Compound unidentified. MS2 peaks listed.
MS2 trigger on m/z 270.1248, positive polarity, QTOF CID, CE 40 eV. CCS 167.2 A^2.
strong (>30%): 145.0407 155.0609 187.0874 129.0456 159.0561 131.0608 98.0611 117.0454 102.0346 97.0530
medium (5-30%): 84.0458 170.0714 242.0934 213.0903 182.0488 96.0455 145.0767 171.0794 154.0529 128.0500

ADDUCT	[M+H]+
FORMULA	C15H15N3O2
GROUPS	amide, nitrile, benzene ring
SMILES	CCN(C(=O)c1oc(C)nc1C)c1ccc(C#N)cc1
